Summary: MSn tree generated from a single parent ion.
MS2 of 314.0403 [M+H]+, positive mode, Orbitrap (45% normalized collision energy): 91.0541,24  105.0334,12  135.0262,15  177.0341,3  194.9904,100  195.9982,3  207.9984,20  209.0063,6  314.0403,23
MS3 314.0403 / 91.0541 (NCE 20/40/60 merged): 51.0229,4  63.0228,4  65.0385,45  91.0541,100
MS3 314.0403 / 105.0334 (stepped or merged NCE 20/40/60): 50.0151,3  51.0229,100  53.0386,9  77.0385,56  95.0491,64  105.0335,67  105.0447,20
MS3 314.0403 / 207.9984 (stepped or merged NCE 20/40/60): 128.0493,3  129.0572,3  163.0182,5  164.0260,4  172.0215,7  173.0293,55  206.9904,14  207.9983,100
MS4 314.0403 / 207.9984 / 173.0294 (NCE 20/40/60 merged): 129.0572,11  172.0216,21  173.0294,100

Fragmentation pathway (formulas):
C17H13ClNOS+, minus C10H6ClNOS gives C7H7+
C17H13ClNOS+, minus C10H8ClNS gives C7H5O+
C17H13ClNOS+, minus C7H6O gives C10H7ClNS+, minus Cl gives C10H7NS+
Q: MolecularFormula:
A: C17H12ClNOS
Q: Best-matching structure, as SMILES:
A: Clc1ccc2c(SCC(=O)c3ccccc3)ccnc2c1
